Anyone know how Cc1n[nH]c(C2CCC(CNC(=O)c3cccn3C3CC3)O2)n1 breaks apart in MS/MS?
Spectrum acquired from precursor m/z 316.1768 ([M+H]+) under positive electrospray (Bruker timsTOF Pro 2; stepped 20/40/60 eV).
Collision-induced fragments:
mzs = [134.061, 106.066, 209.104, 316.178, 79.055, 77.039, 166.098, 148.088, 108.081, 165.114, 122.072, 78.034]
intensities = [100, 99, 93, 59, 17, 12, 11, 10, 10, 9, 4, 4]
